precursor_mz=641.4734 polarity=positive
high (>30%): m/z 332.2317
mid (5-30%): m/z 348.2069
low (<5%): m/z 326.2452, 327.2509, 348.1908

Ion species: [2M+Na]+. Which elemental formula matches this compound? C17H31N3O2. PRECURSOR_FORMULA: C34H62N6NaO4+. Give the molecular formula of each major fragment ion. 332.2317 C17H31N3NaO2+. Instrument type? Bruker timsTOF Pro 2. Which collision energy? 20 eV. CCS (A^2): 244.6.
